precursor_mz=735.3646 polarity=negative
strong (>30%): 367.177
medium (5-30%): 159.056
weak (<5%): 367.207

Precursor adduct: [2M-H]-
Formula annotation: C20H24N4O3
Can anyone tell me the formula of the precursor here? C40H47N8O6-
Unsaturation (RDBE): 11
2D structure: O=C(Nc1nc(-c2ccccc2)co1)C1CCN(C(=O)N2CCCC2)CC1
MS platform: Bruker timsTOF Pro 2
Energy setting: 20/40/60 eV combined
CCS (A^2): 278.6
